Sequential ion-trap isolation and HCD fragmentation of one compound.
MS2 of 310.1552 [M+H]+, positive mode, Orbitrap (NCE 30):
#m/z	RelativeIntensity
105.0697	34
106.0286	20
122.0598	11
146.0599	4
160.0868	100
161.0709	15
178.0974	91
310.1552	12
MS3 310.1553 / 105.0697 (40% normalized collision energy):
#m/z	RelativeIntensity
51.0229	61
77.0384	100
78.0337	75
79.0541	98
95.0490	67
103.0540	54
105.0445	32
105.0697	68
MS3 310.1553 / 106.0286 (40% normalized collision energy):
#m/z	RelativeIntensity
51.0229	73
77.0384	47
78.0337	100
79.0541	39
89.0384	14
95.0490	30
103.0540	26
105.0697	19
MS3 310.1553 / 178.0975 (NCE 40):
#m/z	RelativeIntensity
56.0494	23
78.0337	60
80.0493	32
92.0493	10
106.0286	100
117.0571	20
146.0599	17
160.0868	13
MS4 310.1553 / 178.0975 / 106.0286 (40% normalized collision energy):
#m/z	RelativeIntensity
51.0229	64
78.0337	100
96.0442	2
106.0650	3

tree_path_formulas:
C18H20N3O2+, minus C10H11N3O2 gives C8H9+
C18H20N3O2+, minus C12H16N2O gives C6H4NO+
C18H20N3O2+, minus C9H8O gives C9H12N3O+, minus C3H8N2 gives C6H4NO+
FORMULA: C18H19N3O2
SMILES: CC1=NN(C(=O)Cc2ccc(C)cc2)C(O)(c2cccnc2)C1
